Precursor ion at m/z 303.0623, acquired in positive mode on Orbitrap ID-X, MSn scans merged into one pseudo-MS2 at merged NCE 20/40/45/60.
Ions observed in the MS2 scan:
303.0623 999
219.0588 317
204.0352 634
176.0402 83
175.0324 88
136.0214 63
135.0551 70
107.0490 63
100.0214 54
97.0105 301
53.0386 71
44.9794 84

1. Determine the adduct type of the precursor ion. [M+H]+
2. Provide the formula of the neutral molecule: C15H14N2OS2
3. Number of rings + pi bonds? 10
4. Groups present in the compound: methoxy; aniline nitrogen; benzene ring; thiophene; thiazole
5. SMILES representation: COc1ccccc1Nc1nc(Cc2ccsc2)cs1
